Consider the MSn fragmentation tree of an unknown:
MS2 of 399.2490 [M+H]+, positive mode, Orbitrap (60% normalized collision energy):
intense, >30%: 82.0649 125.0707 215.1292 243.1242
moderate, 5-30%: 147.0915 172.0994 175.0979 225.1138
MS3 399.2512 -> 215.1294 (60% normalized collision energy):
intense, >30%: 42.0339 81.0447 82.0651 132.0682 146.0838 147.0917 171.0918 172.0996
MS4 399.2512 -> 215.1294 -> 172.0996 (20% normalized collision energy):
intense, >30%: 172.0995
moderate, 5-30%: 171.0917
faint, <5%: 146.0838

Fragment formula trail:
C21H31N6O2+ -(C9H16N2O2)-> C12H15N4+ -(CH3N2)-> C11H12N2+
1. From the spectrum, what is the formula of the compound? C21H30N6O2
2. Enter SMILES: CC(=O)N1CCC(CN(C)C(=O)c2cn(-c3nc(C)cc(C)n3)nc2C(C)C)C1
